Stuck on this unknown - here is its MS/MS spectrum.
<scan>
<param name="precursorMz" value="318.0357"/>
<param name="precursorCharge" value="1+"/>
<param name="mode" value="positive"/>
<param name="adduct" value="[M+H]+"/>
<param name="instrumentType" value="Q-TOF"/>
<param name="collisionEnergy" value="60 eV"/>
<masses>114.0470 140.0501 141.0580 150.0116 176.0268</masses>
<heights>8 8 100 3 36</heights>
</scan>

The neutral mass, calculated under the [M+H]+ assumption, is 318.0357 - 1.0073 = 317.0284 Da.
Mass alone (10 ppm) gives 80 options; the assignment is C16H12ClNO2S, error +2.2 ppm, RDBE 11.
Here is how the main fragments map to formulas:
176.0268 C10H7ClN+, loss of C6H6O2S
141.0580 C10H7N+, loss of C6H6ClO2S
140.0501 C10H6N+, loss of C6H7ClO2S
Interpreted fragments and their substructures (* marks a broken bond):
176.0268 *Cc1ccc(Cl)c2cccnc12
141.0580 *Cc1ccc(*)c2cccnc12
140.0501 *Cc1ccc(*)c2cccnc12
Identified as c12ncccc1c(Cl)ccc2CS(=O)(=O)c1ccccc1 (molecular formula C16H12ClNO2S).
